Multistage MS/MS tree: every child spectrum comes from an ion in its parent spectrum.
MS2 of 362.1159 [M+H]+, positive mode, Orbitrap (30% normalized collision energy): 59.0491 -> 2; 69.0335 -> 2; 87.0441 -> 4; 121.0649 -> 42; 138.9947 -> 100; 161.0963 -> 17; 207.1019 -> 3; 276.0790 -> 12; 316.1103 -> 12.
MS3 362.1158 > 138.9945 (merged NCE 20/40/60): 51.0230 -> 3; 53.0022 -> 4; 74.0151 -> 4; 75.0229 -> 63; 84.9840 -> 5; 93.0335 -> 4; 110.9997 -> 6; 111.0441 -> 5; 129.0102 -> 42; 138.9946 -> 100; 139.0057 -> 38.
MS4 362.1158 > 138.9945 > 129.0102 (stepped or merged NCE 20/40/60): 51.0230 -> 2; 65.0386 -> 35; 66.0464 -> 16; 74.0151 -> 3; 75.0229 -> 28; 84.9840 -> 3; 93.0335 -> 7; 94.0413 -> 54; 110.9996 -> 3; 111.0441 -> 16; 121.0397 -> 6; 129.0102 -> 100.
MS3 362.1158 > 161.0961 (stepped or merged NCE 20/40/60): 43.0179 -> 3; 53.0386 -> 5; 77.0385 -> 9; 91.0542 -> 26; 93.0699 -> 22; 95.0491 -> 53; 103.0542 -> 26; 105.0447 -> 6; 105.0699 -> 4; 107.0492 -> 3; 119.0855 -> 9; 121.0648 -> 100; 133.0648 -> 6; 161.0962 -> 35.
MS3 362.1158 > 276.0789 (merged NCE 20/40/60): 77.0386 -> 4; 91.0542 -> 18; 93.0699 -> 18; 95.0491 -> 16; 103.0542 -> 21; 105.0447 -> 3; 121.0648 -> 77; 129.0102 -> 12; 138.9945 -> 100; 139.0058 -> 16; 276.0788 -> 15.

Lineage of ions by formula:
C19H21ClNO4+ -(C12H17NO3)-> C7H4ClO+
C19H21ClNO4+ -(C8H8ClNO3)-> C11H13O+
C19H21ClNO4+ -(C4H6O2)-> C15H15ClNO2+
Q: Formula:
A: C19H20ClNO4
Q: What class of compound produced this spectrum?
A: Benzenoids > Benzene and substituted derivatives > Phenoxyacetic acid derivatives
Q: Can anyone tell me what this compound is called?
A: bezafibrate
Q: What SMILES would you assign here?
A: CC(C)(Oc1ccc(CCNC(=O)c2ccc(Cl)cc2)cc1)C(=O)O
